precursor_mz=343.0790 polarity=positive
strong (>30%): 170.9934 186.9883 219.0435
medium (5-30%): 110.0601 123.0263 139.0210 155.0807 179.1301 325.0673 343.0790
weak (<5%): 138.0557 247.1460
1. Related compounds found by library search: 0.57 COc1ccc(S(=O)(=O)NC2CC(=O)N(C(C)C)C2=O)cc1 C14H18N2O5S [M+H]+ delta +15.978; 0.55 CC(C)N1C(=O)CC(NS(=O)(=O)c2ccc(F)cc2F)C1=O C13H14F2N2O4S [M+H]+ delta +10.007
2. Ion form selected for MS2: [M+H]+
3. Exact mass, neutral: 342.0708
4. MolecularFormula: C14H18N2O4S2
5. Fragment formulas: 219.0435 C7H11N2O4S+; 186.9883 C7H7O2S2+; 170.9934 C7H7OS2+
6. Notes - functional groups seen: lactam, alcohol, sulfonamide, thioether, benzene ring
7. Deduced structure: C1N(S(=O)(=O)c2ccc(SC)cc2)CC12CC(O)CNC2=O
8. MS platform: Bruker timsTOF Pro 2
9. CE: 20 eV
10. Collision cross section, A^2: 177.6
